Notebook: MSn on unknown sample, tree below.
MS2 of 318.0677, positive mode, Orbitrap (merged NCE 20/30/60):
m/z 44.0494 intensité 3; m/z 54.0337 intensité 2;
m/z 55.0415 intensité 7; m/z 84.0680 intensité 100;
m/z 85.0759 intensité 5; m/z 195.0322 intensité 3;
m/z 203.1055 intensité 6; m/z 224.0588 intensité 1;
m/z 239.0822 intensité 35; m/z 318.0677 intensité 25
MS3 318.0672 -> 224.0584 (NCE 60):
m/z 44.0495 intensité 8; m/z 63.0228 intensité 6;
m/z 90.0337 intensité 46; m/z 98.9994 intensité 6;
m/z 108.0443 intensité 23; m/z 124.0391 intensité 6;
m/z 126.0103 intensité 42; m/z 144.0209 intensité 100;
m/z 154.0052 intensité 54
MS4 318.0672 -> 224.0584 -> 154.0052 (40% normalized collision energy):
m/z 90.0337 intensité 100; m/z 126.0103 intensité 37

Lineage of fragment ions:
C12H17ClN3O3S+ -(C2H6O2S)-> C10H11ClN3O+ -(C3H6N2)-> C7H5ClNO+
Adduct: [M+H]+
Formula: C12H16ClN3O3S
Smiles: Cc1c(OCC2=NCCN2)ccc(Cl)c1NS(C)(=O)=O
Name: Dabuzalgron
